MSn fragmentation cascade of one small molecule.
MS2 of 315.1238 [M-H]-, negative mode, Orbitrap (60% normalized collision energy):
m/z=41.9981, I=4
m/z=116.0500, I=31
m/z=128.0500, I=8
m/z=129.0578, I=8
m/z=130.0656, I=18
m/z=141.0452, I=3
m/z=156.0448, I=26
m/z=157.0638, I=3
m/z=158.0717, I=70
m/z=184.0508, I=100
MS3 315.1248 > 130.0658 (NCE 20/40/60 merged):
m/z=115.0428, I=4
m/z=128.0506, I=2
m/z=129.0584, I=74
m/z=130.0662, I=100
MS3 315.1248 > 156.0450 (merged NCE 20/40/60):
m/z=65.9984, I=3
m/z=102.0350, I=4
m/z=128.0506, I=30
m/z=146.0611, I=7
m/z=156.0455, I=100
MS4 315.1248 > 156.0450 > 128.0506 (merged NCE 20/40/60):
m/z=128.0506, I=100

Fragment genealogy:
C19H15N4O- -(C10H7N3O)-> C9H8N-
C19H15N4O- -(C9H9N3)-> C10H6NO- -(CO)-> C9H6N-
Question: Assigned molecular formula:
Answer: C19H16N4O
Question: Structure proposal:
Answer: C(C(=O)Nc1ccc(-c2ccn[nH]2)cc1)n1ccc2ccccc21
